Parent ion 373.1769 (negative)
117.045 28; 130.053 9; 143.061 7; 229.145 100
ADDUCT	[M-H]-
CANDIDATE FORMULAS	C19H32FO2PS (-0.8 ppm), C12H30N4O7S (+1.8 ppm), C14H32Cl2N4O3 (-2.6 ppm), C21H22N6O (-3.6 ppm); 39 CHNOPSFCl formulas within 5 ppm
FORMULA	C21H22N6O
GROUPS	tertiary amine, nitrile, urea, benzene ring, piperidine, imidazole
NAME	Glasdegib
SMILES	CN1CCC(NC(=O)Nc2ccc(C#N)cc2)CC1c1nc2ccccc2[nH]1
INSTRUMENT	Orbitrap ID-X
COLLISION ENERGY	60% (normalized)
